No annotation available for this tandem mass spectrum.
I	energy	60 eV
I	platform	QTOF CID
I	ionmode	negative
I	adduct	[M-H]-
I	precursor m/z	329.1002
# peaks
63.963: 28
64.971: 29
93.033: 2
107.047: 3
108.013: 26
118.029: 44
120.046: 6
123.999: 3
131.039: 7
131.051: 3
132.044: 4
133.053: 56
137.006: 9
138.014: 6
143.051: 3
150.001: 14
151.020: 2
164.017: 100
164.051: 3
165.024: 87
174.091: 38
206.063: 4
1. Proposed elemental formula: C14H22N2O3S2
2. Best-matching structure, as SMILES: C(c1ccc(S(C)=O)cc1)N1CCC(S(=O)(=O)NCC)C1
